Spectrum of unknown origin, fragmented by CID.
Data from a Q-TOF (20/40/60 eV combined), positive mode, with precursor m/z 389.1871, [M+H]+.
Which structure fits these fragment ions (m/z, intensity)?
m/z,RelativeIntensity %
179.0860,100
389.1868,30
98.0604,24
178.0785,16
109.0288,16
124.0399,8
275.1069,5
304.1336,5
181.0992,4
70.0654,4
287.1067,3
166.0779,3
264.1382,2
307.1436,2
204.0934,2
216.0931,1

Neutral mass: 388.1787. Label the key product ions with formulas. 179.0860 C14H11+, 178.0785 C14H10+, 98.0604 C5H8NO+. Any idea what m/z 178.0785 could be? C14H10+. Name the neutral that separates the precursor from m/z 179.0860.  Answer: C10H14N2O3. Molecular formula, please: C24H24N2O3. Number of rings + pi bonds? 14. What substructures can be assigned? amide, lactam, benzene ring, furan. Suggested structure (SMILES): Cc1occc1C(=O)NCc1ccccc1-c1ccc(CN2CCCC2=O)cc1. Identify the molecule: 2-methyl-N-({4'-[(2-oxopyrrolidin-1-yl)methyl]-[1,1'-biphenyl]-2-yl}methyl)furan-3-carboxamide.
